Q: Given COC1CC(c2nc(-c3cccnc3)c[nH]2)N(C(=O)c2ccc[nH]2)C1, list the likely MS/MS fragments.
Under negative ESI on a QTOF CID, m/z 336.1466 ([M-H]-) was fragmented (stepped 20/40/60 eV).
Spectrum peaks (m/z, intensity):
91.029 : 2, 109.040 : 37, 117.045 : 3, 144.056 : 4, 158.072 : 5, 169.052 : 11, 170.072 : 3, 182.072 : 4, 183.080 : 10, 184.088 : 100, 192.057 : 3, 194.072 : 17, 209.083 : 9, 211.099 : 61, 226.098 : 3, 243.125 : 48, 304.121 : 40, 336.147 : 78
CCS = 182.7
